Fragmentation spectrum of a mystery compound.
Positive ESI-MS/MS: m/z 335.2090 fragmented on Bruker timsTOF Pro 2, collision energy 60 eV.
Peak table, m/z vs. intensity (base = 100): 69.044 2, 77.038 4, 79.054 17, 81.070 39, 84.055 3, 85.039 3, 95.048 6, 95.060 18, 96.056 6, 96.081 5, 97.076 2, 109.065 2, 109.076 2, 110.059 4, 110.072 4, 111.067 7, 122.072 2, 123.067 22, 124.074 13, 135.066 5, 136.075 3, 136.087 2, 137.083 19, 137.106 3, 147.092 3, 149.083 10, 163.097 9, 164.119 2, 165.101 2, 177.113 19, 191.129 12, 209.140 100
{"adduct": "[M+H]+", "neutral_mass": "334.2005", "precursor_ion": "C17H27N4O3+", "fragments": "209.140 C10H17N4O+; 191.129 C10H15N4+; 177.113 C9H13N4+; 137.083 C6H9N4+; 124.074 C7H10NO+; 123.067 C5H7N4+; 81.070 C6H9+; 79.054 C6H7+", "formula": "C17H26N4O3", "rdbe": "7", "groups": "carboxylic acid, alcohol, aniline nitrogen, piperidine, pyrimidine", "smiles": "O=C(O)C1CCC(Nc2cc(N3CCCC(CO)C3)ncn2)CC1"}
